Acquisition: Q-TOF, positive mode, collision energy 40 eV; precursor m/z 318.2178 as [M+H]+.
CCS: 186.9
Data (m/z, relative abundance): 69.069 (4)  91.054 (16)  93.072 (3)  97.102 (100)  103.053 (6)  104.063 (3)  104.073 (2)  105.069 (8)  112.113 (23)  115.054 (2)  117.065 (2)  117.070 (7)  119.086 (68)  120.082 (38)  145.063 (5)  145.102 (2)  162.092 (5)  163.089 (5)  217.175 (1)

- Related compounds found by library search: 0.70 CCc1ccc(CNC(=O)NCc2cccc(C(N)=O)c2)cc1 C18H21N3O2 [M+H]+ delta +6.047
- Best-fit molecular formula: C18H27N3O2
- Characteristic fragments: 91.054 = benzyl/tropylium
- Identify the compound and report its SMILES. Cc1cccc(C(CC(=O)NC2CCCCCC2)NC(N)=O)c1
